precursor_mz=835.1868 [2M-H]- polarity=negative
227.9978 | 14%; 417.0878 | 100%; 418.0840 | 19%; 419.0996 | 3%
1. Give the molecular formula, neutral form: C20H20Cl2N4O2
2. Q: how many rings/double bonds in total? 12
3. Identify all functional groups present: amide, benzene ring, pyridine, pyrazole, aryl chloride
4. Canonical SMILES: Cc1nc2c(c(C)c1CNC(=O)C1CC1c1ccc(Cl)c(Cl)c1)c(=O)[nH]n2C
5. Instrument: Bruker timsTOF Pro 2
6. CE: 40 eV
7. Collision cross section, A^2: 284.6
